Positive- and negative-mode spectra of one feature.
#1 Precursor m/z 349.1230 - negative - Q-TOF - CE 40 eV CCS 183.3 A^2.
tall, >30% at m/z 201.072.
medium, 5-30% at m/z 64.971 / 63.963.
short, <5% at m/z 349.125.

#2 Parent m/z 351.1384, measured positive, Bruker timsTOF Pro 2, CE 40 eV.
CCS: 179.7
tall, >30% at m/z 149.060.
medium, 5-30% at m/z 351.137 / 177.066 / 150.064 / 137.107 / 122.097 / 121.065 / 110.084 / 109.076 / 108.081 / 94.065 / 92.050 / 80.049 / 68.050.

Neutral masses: 350.1303 from 349.1230 as [M-H]-, 350.1311 from 351.1384 as [M+H]+.
Determine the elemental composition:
C17H22N2O4S
Product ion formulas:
from the [M-H]- precursor, 64.971 HO2S-, 63.963 O2S-
Structure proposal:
C1(N2CC=CC2)CCN(S(=O)(=O)c2cc(C(=O)O)cc(C)c2C)C1
